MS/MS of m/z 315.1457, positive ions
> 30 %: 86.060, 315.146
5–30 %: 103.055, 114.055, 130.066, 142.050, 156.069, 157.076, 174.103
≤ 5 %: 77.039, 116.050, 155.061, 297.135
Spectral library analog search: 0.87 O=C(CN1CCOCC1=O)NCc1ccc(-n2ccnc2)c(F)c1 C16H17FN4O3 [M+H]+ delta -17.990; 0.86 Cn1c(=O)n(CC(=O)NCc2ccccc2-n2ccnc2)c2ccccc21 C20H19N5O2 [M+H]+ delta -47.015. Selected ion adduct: [M+H]+. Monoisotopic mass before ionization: 314.1379. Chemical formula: C16H18N4O3. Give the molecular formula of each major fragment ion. 174.103 C10H12N3+; 157.076 C10H9N2+; 130.066 C9H8N+; 114.055 C5H8NO2+; 86.060 C4H8NO+. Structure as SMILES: c1cn(-c2ccccc2CNC(=O)CN2CCOCC2=O)cn1. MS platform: Bruker timsTOF Pro 2. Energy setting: 20/40/60 eV combined. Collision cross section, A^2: 166.6.
